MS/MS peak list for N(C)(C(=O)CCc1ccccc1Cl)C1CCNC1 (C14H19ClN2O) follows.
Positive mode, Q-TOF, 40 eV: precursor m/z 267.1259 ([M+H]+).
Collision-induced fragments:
Abundant [>30%]: 103.0550 [C8H7+]	139.0319 [C8H8Cl+] | Less abundant [5-30%]: 70.0655 [C4H8N+]	73.0767 [C3H9N2+]	77.0396 [C6H5+]	101.1081 [C5H13N2+]	125.0164 [C7H6Cl+] | Low abundance [<5%]: 84.0817 [C5H10N+]
